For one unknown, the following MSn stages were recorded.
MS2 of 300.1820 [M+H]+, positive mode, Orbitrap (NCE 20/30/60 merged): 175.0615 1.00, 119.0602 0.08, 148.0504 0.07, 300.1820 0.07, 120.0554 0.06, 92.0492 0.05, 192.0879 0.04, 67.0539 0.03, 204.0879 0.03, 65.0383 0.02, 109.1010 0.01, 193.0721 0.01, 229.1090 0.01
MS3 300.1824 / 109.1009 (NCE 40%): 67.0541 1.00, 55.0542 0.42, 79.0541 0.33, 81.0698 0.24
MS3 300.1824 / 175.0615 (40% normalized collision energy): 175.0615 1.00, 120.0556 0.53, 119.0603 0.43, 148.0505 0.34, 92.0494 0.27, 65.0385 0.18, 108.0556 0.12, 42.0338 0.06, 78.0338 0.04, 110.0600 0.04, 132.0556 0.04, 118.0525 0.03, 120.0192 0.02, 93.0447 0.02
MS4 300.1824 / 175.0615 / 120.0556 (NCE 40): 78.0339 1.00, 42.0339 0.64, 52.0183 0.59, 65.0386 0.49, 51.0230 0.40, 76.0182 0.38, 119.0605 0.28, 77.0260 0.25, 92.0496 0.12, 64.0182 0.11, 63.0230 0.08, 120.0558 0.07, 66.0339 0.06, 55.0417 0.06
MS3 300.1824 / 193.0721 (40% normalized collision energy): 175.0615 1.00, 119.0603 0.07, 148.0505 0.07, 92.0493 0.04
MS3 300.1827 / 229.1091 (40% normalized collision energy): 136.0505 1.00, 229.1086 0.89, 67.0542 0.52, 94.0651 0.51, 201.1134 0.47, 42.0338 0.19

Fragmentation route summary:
C16H22N5O+, minus C8H9N5O gives C8H13+
C16H22N5O+, minus C8H15N gives C8H7N4O+, minus C2HNO gives C6H6N3+
C16H22N5O+, minus C4H9N gives C12H13N4O+
{"formula": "C16H21N5O", "smiles": "Cn1ccc(-c2[nH]ncc2C(=O)NC2CC23CCCCC3)n1"}
